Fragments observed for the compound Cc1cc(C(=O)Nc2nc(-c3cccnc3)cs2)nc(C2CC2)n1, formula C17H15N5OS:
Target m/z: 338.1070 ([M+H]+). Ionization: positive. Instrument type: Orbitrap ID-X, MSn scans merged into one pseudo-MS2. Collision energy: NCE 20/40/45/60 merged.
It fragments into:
# high (>30%)
135.091 [C8H11N2+]	204.023 [C9H6N3OS+]	338.106 [C17H16N5OS+]
# mid (5-30%)
68.049	92.049	105.045 [C6H5N2+]	109.010	132.055 [C7H6N3+]	133.076 [C8H9N2+]	135.014	136.021	176.028 [C8H6N3S+]
# low (<5%)
41.039 [C3H5+]	118.052 [C7H6N2+]	149.017	177.012
